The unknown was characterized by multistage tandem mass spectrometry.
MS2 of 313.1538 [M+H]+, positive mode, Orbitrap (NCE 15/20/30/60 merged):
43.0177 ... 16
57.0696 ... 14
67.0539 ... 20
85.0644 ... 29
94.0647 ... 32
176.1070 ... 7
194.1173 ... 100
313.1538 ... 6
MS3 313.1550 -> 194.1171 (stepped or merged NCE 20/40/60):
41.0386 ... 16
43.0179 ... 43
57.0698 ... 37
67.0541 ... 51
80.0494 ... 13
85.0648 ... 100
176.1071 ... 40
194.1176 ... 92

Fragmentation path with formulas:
C18H21N2O3+ -(C7H5NO)-> C11H16NO2+
{"formula": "C18H20N2O3", "smiles": "O=C(Nc1ccccc1)Nc1ccccc1OCC1CCCO1"}
